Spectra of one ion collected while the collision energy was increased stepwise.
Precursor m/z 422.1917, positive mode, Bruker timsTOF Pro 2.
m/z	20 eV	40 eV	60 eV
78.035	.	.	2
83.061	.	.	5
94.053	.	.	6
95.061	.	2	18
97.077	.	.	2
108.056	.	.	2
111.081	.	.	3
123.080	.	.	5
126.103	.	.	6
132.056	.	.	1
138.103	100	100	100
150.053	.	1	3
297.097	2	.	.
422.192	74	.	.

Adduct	[M+H]+
Fragments	138.103 C7H12N3+
Formula	C19H22F3N7O
Smiles	CN(C)c1ncc(CN2CCC(c3nc(-c4ccccn4)no3)(C(F)(F)F)C2)n1C
